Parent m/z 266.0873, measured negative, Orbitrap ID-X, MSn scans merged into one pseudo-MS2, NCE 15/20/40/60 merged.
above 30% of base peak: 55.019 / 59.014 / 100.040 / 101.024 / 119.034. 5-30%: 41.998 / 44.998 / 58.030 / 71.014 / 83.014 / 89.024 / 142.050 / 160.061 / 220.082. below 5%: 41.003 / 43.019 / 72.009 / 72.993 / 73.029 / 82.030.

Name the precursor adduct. [M+HCOO]-. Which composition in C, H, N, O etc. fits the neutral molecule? C8H15NO6. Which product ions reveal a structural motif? 41.998 = cyanate. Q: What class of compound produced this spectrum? Organic oxygen compounds > Organooxygen compounds. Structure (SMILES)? OC(C(O)CO)C(O)C(C=O)NC(C)=O.
